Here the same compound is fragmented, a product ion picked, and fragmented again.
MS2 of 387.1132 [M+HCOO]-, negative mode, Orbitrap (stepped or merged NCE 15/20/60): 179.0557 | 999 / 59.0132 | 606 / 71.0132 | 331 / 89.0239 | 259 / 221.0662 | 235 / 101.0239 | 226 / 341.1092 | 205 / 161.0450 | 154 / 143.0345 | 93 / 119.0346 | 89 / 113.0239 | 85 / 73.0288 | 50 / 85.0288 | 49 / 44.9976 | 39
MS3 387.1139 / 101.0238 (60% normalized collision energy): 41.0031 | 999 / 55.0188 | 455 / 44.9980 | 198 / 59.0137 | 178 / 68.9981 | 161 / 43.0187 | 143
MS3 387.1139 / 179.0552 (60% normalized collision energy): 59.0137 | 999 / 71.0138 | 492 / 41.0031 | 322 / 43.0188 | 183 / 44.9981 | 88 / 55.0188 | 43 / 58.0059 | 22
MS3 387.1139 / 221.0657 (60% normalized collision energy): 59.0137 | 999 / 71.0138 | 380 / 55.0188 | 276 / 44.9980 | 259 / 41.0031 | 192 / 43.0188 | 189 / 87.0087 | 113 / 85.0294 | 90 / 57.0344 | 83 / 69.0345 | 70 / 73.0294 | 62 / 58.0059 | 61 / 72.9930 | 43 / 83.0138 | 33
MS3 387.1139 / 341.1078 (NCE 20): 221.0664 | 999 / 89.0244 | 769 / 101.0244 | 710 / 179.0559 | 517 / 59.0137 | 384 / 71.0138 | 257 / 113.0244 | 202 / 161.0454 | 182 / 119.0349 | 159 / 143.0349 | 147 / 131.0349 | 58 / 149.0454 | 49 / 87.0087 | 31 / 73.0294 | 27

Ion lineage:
C13H23O13-, minus C9H18O10 gives C4H5O3-
C13H23O13-, minus C7H12O7 gives C6H11O6-
C13H23O13-, minus C5H10O6 gives C8H13O7-
C13H23O13-, minus CH2O2 gives C12H21O11-
Q: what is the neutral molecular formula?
C12H22O11
Ontology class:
Organic oxygen compounds > Organooxygen compounds
Elucidated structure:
C(O)C1OC(OCC2OC(O)C(O)C(O)C2O)C(O)C(O)C1O
Identify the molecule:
melibiose
Known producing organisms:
Escherichia coli, Homo sapiens, among others
